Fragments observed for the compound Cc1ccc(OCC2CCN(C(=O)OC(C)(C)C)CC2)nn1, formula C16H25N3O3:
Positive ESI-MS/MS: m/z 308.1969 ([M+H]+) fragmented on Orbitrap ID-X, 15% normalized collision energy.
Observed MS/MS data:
- 98.0967/1000 C6H12N+
- 111.0557/65 C5H7N2O+
- 142.0869/463 C7H12NO2+
